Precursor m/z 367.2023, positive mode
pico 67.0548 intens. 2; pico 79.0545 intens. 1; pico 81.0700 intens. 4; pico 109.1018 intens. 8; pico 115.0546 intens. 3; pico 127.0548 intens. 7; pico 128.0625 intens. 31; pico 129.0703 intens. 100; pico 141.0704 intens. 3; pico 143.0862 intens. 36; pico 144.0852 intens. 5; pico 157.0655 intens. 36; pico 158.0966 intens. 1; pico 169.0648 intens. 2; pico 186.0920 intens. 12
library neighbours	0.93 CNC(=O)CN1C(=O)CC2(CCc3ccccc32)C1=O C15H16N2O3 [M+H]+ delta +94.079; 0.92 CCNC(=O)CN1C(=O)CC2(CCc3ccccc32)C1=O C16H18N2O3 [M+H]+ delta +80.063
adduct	[M+H]+
formula	C22H26N2O3
fragments	157.0655 C11H9O+, 143.0862 C11H11+, 129.0703 C10H9+
smiles	O=C(CN1C(=O)CC2(CCc3ccccc32)C1=O)NCCC1=CCCCC1
instrument	Bruker timsTOF Pro 2
collision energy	60 eV
ccs	189.3
